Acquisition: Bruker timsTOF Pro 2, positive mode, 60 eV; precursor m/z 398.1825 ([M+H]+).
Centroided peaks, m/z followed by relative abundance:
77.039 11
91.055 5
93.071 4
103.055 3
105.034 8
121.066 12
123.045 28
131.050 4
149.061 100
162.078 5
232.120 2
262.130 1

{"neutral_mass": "397.1750", "formula": "C20H23N5O4", "groups": "alcohol, aniline nitrogen, benzene ring, imidazole, pyrimidine", "smiles": "CN(Cc1ccc2c(c1)OCCO2)c1ncnc2c1ncn2CC1(CO)COC1"}
